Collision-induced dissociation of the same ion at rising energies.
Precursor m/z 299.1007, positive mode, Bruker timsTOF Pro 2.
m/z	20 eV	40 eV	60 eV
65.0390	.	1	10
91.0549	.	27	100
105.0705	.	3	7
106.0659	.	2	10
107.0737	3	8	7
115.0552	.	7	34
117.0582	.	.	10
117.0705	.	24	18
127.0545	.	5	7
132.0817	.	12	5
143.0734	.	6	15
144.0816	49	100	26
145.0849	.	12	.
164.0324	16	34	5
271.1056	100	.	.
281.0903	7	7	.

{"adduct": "[M+H-NH3]+", "formula": "C14H16F3N3O2", "smiles": "Cc1cccc(NC2CCN(CC(F)(F)F)C2=O)c1C(N)=O"}
